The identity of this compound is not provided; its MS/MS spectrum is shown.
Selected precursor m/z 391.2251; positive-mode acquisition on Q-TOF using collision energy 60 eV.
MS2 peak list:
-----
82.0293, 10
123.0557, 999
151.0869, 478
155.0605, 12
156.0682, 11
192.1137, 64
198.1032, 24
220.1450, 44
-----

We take [M+H]+, so the intact neutral weighs 391.2251 - 1.0073 = 390.2178 Da.
Mass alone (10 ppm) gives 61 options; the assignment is C22H26N6O, error +2.6 ppm, RDBE 13.
Fragment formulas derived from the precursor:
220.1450 C12H18N3O+, loss of C10H9N3
192.1137 C10H14N3O+, loss of C12H13N3
151.0869 C8H11N2O+, loss of C14H16N4
123.0557 C6H7N2O+, loss of C16H20N4
Cleaved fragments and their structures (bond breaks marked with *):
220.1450 *CCN(CC*)C(=O)c1c(C)nn(CC)c1C
151.0869 *C(=O)c1c(C)nn(CC)c1C
123.0557 *C(=O)c1c(C)nn(*)c1C
The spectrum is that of 4-[4-(1-ethyl-3,5-dimethyl-1H-pyrazole-4-carbonyl)piperazin-1-yl]-2-phenylpyrimidine, C22H26N6O, SMILES CCn1nc(C)c(C(=O)N2CCN(c3ccnc(-c4ccccc4)n3)CC2)c1C.
